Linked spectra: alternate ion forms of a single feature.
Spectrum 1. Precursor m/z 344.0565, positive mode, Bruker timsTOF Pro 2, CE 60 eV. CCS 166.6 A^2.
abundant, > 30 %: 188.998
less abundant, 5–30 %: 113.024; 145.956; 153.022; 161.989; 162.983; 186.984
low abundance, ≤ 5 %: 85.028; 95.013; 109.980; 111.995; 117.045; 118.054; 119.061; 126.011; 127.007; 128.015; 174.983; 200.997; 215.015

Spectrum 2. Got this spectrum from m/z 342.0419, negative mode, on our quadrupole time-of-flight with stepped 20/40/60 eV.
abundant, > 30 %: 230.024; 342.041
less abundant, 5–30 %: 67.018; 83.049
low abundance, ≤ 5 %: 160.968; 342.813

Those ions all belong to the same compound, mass 343.0492 from 344.0565 as [M+H]+; 343.0492 from 342.0419 as [M-H]-.
Q: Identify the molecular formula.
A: C14H15Cl2N3O3
Q: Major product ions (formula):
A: from the [M+H]+ precursor, 188.998 C7H7Cl2N2+; 186.984 C7H5Cl2N2+; 162.983 C5H5Cl2N2+; 145.956 C5H2Cl2N+; 113.024 C5H5O3+
Q: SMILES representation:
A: O=C(O)C1CC1C(=O)N1CCN(c2ncc(Cl)cc2Cl)CC1
Q: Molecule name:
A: 2-[4-(3,5-dichloropyridin-2-yl)piperazine-1-carbonyl]cyclopropane-1-carboxylic acid
